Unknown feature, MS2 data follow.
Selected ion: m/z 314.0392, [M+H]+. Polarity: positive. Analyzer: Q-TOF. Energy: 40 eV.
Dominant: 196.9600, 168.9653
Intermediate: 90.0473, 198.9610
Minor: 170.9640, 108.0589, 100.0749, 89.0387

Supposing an [M+H]+ ion, M works out to 314.0392 - 1.0073 = 313.0319 Da.
The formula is C13H16BrNO3 (+1.8 ppm, RDBE 6).
Interpreting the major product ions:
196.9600 C8H6BrO+, loss of C5H11NO2
168.9653 C7H6Br+, loss of C6H11NO3
90.0473 C7H6+, loss of C6H11BrNO3
Structural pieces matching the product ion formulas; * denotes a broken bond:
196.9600 *C(=O)c1cc(C)ccc1Br
168.9653 *c1cc(C)ccc1Br
90.0473 *c1ccc(C)cc1*
Note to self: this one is Cc1ccc(Br)c(C(=O)N2CC(O)CC2CO)c1, C13H16BrNO3.
